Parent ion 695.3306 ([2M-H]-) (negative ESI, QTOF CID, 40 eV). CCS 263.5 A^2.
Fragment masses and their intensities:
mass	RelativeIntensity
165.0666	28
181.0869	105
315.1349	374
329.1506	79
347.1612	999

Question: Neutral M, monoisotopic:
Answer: 348.1685
Question: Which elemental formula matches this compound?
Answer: C18H24N2O5
Question: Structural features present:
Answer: carboxylic acid; amide; methoxy; carbamate; benzene ring
Question: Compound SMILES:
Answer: c1(NC(=O)OC)ccc(NC(=O)CC2(C(=O)O)CCCCCC2)cc1
